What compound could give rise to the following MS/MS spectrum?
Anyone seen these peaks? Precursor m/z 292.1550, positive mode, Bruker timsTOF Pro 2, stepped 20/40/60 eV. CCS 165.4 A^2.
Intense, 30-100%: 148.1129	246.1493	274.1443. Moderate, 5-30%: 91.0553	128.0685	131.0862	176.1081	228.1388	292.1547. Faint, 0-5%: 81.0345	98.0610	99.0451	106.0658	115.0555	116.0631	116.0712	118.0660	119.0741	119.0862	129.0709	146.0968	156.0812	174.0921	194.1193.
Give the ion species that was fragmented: [M+H]+. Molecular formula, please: C16H21NO4. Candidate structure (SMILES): CCC(CNC(=O)C1CC(O)C1)(C(=O)O)c1ccccc1.
